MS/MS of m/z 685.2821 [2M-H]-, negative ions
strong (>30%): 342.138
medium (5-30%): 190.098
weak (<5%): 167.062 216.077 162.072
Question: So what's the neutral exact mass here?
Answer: 343.1445
Question: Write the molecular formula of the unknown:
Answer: C17H18FN5O2
Question: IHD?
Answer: 11
Question: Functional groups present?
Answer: amide; pyridine; pyrazole; pyrimidine; aryl fluoride
Question: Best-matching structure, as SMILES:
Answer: Cc1nc2cc(O)nn2c(C)c1CCC(=O)NCc1ccc(F)cn1
Question: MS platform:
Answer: Bruker timsTOF Pro 2
Question: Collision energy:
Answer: 20/40/60 eV combined
Question: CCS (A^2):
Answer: 236.7
